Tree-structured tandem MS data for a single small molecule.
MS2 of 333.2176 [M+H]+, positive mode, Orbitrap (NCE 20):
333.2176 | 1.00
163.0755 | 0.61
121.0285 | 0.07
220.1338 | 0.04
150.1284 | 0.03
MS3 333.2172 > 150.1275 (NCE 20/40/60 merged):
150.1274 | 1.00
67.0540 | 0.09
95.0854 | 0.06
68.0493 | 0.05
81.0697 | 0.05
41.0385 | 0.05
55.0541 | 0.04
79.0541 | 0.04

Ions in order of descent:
C19H29N2O3+ -(C9H13NO3)-> C10H16N+
Molecular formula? C19H28N2O3. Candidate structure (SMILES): CC(C)Oc1ccc(C(=O)N2CCCN(C3CCOC3)CC2)cc1.
